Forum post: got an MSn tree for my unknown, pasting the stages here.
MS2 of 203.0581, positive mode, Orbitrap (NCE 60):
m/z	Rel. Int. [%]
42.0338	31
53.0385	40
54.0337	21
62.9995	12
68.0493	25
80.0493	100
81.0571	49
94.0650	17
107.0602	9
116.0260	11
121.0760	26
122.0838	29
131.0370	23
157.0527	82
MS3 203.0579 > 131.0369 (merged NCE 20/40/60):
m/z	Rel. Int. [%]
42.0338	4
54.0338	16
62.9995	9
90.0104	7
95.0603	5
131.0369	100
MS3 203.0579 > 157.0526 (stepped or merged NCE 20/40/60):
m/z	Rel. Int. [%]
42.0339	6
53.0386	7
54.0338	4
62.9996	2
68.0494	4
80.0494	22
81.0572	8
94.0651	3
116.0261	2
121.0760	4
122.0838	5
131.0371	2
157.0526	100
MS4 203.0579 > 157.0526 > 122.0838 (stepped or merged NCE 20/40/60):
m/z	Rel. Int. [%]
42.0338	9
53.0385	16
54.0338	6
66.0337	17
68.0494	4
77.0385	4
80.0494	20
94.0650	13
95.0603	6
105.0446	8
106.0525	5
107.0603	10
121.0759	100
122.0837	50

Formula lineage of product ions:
C8H12ClN2O2+ -(C3H4O2)-> C5H8ClN2+
C8H12ClN2O2+ -(CH2O2)-> C7H10ClN2+ -(Cl)-> C7H10N2+
Ion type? [M+H]+. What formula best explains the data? C8H11ClN2O2. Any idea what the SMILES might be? Cc1nn(C(C)C(=O)O)c(C)c1Cl.
